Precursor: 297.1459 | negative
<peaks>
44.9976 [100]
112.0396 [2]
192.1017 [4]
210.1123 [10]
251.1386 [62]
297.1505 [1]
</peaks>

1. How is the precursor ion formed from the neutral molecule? [M+HCOO]-
2. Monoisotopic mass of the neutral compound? 252.1474
3. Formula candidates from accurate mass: C13H20N2O3 (+1.2 ppm), C11H22F2N2S (+2.1 ppm), C10H21FN2O4 (-3.3 ppm), C8H21ClN6O (+4.6 ppm)
4. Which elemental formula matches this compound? C13H20N2O3
5. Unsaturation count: 5
6. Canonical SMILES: o1nc(C)c(CC(=O)NC2(CO)CCCC2)c1C
7. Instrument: Orbitrap ID-X
8. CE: 20% (normalized)
